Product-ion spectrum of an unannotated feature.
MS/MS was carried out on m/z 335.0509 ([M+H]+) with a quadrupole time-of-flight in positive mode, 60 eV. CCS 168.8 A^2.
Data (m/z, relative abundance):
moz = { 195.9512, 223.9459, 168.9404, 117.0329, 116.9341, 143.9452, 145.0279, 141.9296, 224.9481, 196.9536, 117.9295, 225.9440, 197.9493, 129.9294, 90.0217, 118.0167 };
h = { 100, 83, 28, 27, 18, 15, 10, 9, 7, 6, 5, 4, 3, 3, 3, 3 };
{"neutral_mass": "334.0429", "precursor_ion": "C14H16BrN4O+", "fragments": "223.9459 C7H3BrN3O+; 195.9512 C6H3BrN3+; 145.0279 C7H3N3O+", "formula": "C14H15BrN4O", "rdbe": "9", "groups": "amide; pyrazole; pyrimidine; aryl bromide", "smiles": "O=C(NCC1CC=CCC1)c1cnn2cc(Br)cnc12"}
